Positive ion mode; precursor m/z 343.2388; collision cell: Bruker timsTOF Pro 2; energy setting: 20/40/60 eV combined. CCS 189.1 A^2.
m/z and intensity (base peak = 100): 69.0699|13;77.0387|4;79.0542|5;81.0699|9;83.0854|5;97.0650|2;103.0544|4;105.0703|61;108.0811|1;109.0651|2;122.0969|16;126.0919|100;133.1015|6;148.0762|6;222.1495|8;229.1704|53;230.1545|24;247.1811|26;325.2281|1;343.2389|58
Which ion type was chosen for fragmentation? [M+H]+
State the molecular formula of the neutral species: C21H30N2O2
Substructure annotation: amide, benzene ring
What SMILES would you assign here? O=C(NCCc1ccccc1)C1CCC(NC(=O)C2CCCC2)CC1
